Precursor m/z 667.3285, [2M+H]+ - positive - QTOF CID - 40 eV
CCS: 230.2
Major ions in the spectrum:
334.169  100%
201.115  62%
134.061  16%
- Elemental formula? C16H20FN5O2
- Anyone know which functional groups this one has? amide, pyridine, pyrrolidine
- Write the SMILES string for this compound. Cc1ccc(CC(=O)NCC2CC(F)CN2c2nnc(C)o2)cn1
